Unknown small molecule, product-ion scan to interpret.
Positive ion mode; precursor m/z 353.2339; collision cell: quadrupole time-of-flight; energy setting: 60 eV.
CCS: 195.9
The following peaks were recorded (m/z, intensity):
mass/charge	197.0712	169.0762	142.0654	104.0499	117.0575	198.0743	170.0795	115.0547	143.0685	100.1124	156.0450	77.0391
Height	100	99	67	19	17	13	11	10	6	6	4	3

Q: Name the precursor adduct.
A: [M+H]+
Q: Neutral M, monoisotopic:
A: 352.2263
Q: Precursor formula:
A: C21H29N4O+
Q: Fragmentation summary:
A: 197.0712 C12H9N2O+, 169.0762 C11H9N2+, 100.1124 C6H14N+
Q: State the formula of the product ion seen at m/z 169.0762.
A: C11H9N2+
Q: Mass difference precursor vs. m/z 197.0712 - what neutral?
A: C9H20N2
Q: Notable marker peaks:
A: 77.0391 = phenyl
Q: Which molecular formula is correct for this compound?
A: C21H28N4O
Q: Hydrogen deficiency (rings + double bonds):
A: 10
Q: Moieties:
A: amide, tertiary amine, benzene ring, piperidine, pyrimidine
Q: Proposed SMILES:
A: Cc1nc(-c2ccccc2)ncc1C(=O)NCC(C)N1CCC(C)CC1
